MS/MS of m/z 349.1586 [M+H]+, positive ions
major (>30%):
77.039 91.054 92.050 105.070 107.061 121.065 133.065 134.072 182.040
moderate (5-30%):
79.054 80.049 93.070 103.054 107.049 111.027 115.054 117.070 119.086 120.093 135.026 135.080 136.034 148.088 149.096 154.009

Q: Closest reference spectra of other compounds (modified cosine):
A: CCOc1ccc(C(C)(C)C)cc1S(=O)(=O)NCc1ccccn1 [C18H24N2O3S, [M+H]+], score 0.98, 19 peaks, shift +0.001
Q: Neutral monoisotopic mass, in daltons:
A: 348.1508
Q: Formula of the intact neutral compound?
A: C18H24N2O3S
Q: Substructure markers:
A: 77.039 = phenyl
Q: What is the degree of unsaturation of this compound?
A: 8
Q: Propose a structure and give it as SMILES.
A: CCOc1ccc(S(=O)(=O)NCc2ccccn2)cc1C(C)(C)C
Q: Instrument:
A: Bruker timsTOF Pro 2
Q: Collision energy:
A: 60 eV
Q: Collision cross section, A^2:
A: 188.4
